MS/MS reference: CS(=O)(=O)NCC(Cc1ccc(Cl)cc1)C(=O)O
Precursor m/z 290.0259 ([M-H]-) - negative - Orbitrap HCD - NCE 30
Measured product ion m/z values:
93.996   100, 183.021   11, 212.048   8, 139.032   3.
